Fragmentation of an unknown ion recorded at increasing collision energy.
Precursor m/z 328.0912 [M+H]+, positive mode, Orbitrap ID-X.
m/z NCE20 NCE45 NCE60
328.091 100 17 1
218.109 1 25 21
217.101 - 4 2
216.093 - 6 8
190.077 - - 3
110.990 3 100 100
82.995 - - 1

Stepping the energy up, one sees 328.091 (C17H15FN3OS+) lose its lead to 110.990 (C5H3OS+).
- Which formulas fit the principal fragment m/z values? 218.109 C12H13FN3+; 110.990 C5H3OS+
- What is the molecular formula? C17H14FN3OS
- Molecular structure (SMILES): O=C(c1ccsc1)N1CCCn2cc(-c3ccccc3F)nc21
- Substance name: 2-(2-FLUOROPHENYL)-8-(THIOPHENE-3-CARBONYL)-5H,6H,7H,8H-IMIDAZO[1,2-A]PYRIMIDINE
